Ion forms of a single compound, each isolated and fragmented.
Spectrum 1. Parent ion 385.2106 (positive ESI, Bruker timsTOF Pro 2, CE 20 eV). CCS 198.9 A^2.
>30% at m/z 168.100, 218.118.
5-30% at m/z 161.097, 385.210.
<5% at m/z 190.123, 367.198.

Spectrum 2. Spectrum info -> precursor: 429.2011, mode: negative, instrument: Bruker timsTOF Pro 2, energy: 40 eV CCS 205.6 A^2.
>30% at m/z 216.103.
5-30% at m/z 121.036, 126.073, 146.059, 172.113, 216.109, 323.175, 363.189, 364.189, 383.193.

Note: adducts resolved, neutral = 384.2033 from 385.2106 as [M+H]+, 384.2029 from 429.2011 as [M+HCOO]-.
Question: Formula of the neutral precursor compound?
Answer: C20H27F3N2O2
Question: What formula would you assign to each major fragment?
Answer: from the [M+HCOO]- precursor, 383.193 C20H26F3N2O2-; 363.189 C20H25F2N2O2-; 323.175 C18H22F3N2-; 216.103 C13H14NO2-; 126.073 C7H9FN-
Question: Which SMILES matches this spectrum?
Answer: CC1(C)C(C(F)(F)F)CCN1C(=O)CNC(=O)c1ccc(C(C)(C)C)cc1
